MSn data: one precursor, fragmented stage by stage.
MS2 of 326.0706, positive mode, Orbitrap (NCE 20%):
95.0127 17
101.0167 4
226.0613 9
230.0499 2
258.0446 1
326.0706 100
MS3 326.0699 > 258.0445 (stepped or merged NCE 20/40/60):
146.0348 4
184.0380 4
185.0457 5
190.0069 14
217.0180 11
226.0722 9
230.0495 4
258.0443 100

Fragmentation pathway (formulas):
C15H12N5O2S+ -(C4H4O)-> C11H8N5OS+
- Which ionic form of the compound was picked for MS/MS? [M+H]+
- Provide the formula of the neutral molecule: C15H11N5O2S
- Enter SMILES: Cc1nnc2sc(-c3ccc(NC(=O)c4ccco4)cc3)nn12
- Which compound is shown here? N-[4-(3-methyl[1,2,4]triazolo[3,4-b][1,3,4]thiadiazol-6-yl)phenyl]-2-furamide
